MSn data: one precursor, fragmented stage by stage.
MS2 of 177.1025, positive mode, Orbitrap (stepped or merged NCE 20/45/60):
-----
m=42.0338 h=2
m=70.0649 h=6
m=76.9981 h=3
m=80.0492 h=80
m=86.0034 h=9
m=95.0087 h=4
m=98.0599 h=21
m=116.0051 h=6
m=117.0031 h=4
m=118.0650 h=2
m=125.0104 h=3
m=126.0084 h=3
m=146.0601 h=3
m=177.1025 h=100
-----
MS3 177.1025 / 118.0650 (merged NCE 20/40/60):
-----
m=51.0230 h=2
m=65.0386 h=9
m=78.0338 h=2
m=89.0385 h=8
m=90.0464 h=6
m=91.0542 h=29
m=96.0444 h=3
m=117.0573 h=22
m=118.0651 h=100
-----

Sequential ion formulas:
C10H13N2O+, minus C2H5NO gives C8H8N+
Fragmented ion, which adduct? [M+H]+
Elemental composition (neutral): C10H12N2O
Title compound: cotinine
Predicted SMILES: CN1C(=O)CCC1c1cccnc1
Genus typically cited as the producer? Nicotiana
